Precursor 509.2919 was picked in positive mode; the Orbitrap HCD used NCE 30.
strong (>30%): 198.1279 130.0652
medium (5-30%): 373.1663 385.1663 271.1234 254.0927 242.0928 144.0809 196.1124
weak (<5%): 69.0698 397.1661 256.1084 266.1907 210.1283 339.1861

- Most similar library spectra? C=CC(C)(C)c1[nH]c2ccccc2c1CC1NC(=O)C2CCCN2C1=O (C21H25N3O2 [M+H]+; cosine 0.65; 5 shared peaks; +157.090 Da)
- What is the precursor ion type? [M+H]+
- Neutral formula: C32H36N4O2
- Candidate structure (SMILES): C=CC(C)(C)C12CC3C(=O)N4C(CC5(C(C)(C)C=C)c6ccccc6NC45)C(=O)N3C1Nc1ccccc12
- So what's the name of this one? Amauromine
